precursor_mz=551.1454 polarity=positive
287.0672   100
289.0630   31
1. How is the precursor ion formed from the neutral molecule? [2M+Na]+
2. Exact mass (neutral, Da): 264.0778
3. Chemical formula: C12H13ClN4O
4. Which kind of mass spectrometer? Bruker timsTOF Pro 2
5. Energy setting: 40 eV
6. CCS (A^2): 233.2
